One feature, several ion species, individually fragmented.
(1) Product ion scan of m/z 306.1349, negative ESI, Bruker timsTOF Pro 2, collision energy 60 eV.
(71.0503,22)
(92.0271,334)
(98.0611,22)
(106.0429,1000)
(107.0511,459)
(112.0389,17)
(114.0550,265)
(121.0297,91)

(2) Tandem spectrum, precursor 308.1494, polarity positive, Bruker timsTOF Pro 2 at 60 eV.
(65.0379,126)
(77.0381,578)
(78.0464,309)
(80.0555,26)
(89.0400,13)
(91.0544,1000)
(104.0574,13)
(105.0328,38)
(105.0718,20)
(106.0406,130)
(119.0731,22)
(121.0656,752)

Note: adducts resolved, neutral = 307.1422 from 306.1349 as [M-H]-, 307.1421 from 308.1494 as [M+H]+.
- Molecular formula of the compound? C16H21NO5
- Which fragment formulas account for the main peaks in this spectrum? from the [M-H]- precursor, 121.0297 C7H5O2-; 114.0550 C5H8NO2-; 107.0511 C7H7O-; 106.0429 C7H6O-; 92.0271 C6H4O-
- Give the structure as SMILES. COc1cccc(COC(C)C(=O)N2CCCC2C(=O)O)c1
